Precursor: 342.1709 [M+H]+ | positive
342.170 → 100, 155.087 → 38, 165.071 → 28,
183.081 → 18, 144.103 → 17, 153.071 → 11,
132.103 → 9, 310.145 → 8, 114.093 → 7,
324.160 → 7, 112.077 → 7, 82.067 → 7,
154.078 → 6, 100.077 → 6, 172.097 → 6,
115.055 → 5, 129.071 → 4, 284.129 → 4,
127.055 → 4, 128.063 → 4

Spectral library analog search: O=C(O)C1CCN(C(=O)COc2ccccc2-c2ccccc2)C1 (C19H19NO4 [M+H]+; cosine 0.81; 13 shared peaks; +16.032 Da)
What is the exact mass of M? 341.1627
Empirical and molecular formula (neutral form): C20H23NO4
Exercise: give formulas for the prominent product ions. 183.081 C13H11O+, 165.071 C13H9+, 155.087 C12H11+, 153.071 C12H9+, 144.103 C7H14NO2+
Tentative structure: COC1CC(CO)N(C(=O)COc2ccccc2-c2ccccc2)C1
Name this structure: 2-{[1,1'-biphenyl]-2-yloxy}-1-[(2S,4R)-2-(hydroxymethyl)-4-methoxypyrrolidin-1-yl]ethan-1-one
Which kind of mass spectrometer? Bruker timsTOF Pro 2
CE: 20/40/60 eV combined
Collision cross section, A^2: 179.3
